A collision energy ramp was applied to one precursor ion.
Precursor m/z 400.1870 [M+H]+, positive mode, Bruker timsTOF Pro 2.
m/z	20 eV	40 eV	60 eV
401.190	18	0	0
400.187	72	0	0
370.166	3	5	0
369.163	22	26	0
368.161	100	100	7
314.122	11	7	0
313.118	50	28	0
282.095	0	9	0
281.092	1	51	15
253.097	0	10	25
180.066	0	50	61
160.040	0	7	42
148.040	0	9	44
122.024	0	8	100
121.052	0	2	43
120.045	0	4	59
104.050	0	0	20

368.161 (C20H22N3O4+) is most intense at low collision energy but is overtaken by 122.024 (C6H4NO2+) at high collision energy.
FORMULA	C21H25N3O5
NAME	1-(2-methoxyethyl)-N-[2-methyl-3-(morpholine-4-carbonyl)phenyl]-6-oxo-1,6-dihydropyridine-3-carboxamide
SMILES	COCCn1cc(C(=O)Nc2cccc(C(=O)N3CCOCC3)c2C)ccc1=O
